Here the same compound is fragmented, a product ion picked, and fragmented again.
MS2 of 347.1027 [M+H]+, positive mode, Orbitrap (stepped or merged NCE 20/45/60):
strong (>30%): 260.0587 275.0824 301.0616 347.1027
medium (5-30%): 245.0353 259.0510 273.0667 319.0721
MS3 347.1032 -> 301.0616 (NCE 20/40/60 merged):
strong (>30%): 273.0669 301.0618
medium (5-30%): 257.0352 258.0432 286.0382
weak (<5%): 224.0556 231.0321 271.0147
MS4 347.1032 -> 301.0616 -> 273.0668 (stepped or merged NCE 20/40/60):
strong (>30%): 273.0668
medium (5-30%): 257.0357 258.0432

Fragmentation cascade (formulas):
C15H18F3N2O2S+ -(C2H6O)-> C13H12F3N2OS+ -(CO)-> C12H12F3N2S+
1. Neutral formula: C15H17F3N2O2S
2. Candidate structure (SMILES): CCOC(=O)c1sc2nc(C(C)(C)C)cc(C(F)(F)F)c2c1N
3. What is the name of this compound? ethyl 3-amino-6-tert-butyl-4-(trifluoromethyl)thieno[2,3-b]pyridine-2-carboxylate
